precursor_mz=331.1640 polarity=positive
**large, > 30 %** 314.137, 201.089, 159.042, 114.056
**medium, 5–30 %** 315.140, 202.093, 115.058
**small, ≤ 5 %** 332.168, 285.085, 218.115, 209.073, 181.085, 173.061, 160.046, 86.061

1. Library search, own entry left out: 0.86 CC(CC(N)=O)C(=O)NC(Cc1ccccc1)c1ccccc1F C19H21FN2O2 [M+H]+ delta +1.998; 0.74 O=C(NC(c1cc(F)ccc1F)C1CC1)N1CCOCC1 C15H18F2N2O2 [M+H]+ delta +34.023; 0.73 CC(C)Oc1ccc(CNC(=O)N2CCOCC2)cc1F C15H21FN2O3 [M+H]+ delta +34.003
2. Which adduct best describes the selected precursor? [M+H]+
3. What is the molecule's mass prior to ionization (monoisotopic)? 330.1555
4. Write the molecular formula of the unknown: C16H21F3N2O2
5. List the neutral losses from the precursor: H3N (ammonia) to 314.137
6. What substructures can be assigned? amide; benzene ring; trifluoromethyl
7. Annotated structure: CC(CC(N)=O)C(=O)NC(c1cccc(C(F)(F)F)c1)C(C)C
8. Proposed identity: 2-methyl-N-{2-methyl-1-[3-(trifluoromethyl)phenyl]propyl}butanediamide
9. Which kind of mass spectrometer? Bruker timsTOF Pro 2
10. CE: 20 eV
11. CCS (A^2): 248.1
